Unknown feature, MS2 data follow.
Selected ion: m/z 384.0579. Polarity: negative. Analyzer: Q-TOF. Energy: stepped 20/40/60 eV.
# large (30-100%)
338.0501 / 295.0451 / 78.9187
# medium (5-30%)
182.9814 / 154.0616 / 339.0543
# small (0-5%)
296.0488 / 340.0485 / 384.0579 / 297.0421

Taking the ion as [M+HCOO]-, the neutral mass is 384.0579 - 44.9982 = 339.0597 Da.
Allowing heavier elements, C14H18BrN3O2 fits at +4.3 ppm (RDBE 7).
Fragments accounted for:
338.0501 C14H17BrN3O2-, loss of formic acid from the adduct (CH2O2)
295.0451 C13H16BrN2O-, loss of C2H3NO3
182.9814 C8H8Br-, loss of C7H11N3O4
154.0616 C6H8N3O2-, loss of C9H11BrO2
78.9187 Br-, loss of C15H19N3O4; bromide
Which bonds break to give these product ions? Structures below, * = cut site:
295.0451 *N1CCC(NC(=O)Cc2ccc(Br)cc2C)C1
182.9814 *Cc1ccc(Br)cc1C
154.0616 *C(=O)NC1CCN(C(N)=O)C1
This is 3-[2-(4-bromo-2-methylphenyl)acetamido]pyrrolidine-1-carboxamide (C14H18BrN3O2): Cc1cc(Br)ccc1CC(=O)NC1CCN(C(N)=O)C1
